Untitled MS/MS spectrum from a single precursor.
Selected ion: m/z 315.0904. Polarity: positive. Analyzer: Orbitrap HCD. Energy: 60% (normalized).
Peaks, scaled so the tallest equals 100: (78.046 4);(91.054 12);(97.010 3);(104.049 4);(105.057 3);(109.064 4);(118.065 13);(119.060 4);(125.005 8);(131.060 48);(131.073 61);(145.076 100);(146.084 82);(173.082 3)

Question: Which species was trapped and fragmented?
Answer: [M+H]+
Question: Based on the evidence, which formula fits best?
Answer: C15H14N4O2S
Question: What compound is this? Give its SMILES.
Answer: Cc1ccc(-n2nnnc2CS(=O)(=O)c2ccccc2)cc1
